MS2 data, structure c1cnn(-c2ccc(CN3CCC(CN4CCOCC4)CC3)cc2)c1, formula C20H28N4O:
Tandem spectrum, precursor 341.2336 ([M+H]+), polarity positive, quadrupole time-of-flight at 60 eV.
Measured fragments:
#m/z (Th)|INTENSITY (%)|ion
77.039|9|C6H5+
90.047|8|C7H6+
103.055|22|C8H7+
127.055|14|C10H7+
128.063|32|C10H8+
130.066|45|C9H8N+
142.053|4|C9H6N2+
157.077|100|C10H9N2+
CCS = 184.5
